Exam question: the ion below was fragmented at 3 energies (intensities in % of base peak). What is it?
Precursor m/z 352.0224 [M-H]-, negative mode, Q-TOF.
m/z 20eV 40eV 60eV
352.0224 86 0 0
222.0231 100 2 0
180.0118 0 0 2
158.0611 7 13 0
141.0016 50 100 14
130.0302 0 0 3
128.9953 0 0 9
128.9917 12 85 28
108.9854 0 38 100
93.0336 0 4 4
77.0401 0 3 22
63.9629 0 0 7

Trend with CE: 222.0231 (C10H8NO3S-) dominant early, 108.9854 (C6H2Cl-) dominant late.
FRAGMENTS	222.0231 C10H8NO3S-; 158.0611 C10H8NO-; 141.0016 C6H5O2S-; 128.9917 C6H3ClF-; 108.9854 C6H2Cl-; 77.0401 C6H5-
FORMULA	C16H13ClFNO3S
SMILES	O=C(NC1CCS(=O)(=O)c2ccccc21)c1ccc(Cl)cc1F
NAME	4-chloro-N-(1,1-dioxo-3,4-dihydro-2H-1lambda6-benzothiopyran-4-yl)-2-fluorobenzamide
